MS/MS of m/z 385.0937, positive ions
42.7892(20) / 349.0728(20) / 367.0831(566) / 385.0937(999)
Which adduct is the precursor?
[M+H]+
Neutral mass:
384.0870
Candidate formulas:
C15H17ClF4N2O3 (+0.1 ppm), C18H13FN4O5 (-1.5 ppm), C10H18Cl2F4N6O (+2.3 ppm), C9H18ClF4N6O2P (+2.8 ppm); 93 CHNOPSFCl formulas within 5 ppm
Which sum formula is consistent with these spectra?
C18H13FN4O5
Structural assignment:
O=C(O)c1ccc(Nc2nc(Nc3ccc(O)c(C(=O)O)c3)ncc2F)cc1
Instrument:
Orbitrap ID-X
Energy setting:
NCE 20%
